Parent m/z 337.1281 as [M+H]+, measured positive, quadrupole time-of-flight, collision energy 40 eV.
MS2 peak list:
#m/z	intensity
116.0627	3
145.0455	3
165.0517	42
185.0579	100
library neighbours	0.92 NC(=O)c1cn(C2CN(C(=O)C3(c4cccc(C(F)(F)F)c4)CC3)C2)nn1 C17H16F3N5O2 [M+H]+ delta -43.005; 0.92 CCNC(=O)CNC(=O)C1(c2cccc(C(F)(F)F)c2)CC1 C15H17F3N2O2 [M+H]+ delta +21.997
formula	C16H15F3N4O
groups	amide; benzene ring; trifluoromethyl
smiles	O=C(N1CC(n2ccnn2)C1)C1(c2cccc(C(F)(F)F)c2)CC1
